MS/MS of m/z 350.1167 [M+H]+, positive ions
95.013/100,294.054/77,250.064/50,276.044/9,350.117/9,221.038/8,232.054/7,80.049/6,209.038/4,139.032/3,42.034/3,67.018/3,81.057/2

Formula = C16H19N3O4S
Fragments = 294.054 C12H12N3O4S+, 250.064 C11H12N3O2S+, 95.013 C5H3O2+
Smiles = CC(C)(C)OC(=O)N1CCc2nc(NC(=O)c3ccoc3)sc2C1
Instrument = Orbitrap ID-X, MSn scans merged into one pseudo-MS2
Collision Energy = NCE 20/30/40/60 merged
